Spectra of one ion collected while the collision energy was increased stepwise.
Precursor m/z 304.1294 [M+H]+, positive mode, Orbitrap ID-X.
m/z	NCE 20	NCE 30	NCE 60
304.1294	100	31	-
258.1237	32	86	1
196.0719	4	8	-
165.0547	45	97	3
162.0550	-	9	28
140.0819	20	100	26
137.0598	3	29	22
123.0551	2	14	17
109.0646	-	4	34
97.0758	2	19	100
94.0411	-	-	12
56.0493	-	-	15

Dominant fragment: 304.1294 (C15H18N3O4+) at low energy, 97.0758 (C5H9N2+) at high energy.
{"fragments": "258.1237 C14H16N3O2+; 165.0547 C9H9O3+; 162.0550 C9H8NO2+; 140.0819 C6H10N3O+; 137.0598 C8H9O2+; 123.0551 C6H7N2O+; 109.0646 C7H9O+; 97.0758 C5H9N2+", "formula": "C15H17N3O4", "smiles": "COc1ccc(C(NC(=O)c2cc(C)nn2C)C(=O)O)cc1"}
